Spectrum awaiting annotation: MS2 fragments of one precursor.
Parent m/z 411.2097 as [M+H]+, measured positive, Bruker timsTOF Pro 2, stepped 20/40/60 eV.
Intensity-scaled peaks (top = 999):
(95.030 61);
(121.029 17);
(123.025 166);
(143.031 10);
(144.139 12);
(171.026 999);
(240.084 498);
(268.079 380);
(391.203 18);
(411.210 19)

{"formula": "C21H28F2N2O4", "smiles": "O=C(C1CCCN1C(=O)c1ccccc1OC(F)F)N1CCC(CCCO)CC1"}
